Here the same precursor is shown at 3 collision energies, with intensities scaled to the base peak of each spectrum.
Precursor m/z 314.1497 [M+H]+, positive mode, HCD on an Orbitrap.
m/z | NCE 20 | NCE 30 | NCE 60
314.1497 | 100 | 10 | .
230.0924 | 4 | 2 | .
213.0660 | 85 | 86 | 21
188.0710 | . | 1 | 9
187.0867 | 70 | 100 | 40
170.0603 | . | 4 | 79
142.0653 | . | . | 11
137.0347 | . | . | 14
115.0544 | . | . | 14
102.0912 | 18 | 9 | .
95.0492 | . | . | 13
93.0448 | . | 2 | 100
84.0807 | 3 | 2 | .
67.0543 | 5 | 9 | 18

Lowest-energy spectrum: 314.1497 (C17H20N3O3+) on top. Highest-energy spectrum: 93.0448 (C5H5N2+) on top.
Q: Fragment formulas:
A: 213.0660 C12H9N2O2+; 187.0867 C11H11N2O+; 170.0603 C11H8NO+; 142.0653 C10H8N+; 137.0347 C6H5N2O2+; 102.0912 C5H12NO+; 95.0492 C6H7O+; 93.0448 C5H5N2+
Q: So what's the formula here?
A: C17H19N3O3
Q: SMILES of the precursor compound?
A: O=C(NCC1CC(O)C1)Nc1cccc(Oc2ccccc2)n1
